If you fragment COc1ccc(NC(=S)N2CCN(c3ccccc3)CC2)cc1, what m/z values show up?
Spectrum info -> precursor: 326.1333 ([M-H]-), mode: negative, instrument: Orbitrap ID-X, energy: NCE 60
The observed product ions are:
strong | 150.001
medium | 118.029 / 57.975 [CNS-]
